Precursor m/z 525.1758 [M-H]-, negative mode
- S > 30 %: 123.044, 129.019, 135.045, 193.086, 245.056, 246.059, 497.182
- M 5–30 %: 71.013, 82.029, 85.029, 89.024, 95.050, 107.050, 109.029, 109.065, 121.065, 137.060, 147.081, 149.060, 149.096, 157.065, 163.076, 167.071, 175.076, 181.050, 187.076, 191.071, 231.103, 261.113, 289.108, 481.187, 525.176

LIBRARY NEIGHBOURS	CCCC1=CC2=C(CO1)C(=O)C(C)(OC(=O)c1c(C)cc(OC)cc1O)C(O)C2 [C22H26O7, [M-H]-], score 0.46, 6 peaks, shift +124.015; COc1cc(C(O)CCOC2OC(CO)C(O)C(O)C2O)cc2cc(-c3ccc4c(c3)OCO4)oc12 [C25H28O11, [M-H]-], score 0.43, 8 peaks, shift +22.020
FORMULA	C28H30O10
CLASS	Lipids and lipid-like molecules > Steroids and steroid derivatives
NP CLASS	Terpenoids / Steroids
NAME	Physalin F
SMILES	CC12CC3OC(=O)C1COC14OC5(C2C1=O)C(O)(CCC1C4CC2OC24CC=CC(=O)C14C)C(=O)OC35C
INSTRUMENT	Orbitrap ID-X
COLLISION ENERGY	merged NCE 20/30/60
